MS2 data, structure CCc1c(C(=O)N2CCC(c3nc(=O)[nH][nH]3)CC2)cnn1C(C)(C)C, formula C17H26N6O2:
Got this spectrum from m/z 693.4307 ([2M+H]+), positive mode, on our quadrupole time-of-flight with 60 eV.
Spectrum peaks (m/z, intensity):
123.0563=1000 [C6H7N2O+] | 169.1097=275 [C7H13N4O+] | 179.1188=257 [C10H15N2O+] | 291.1575=301 [C13H19N6O2+]
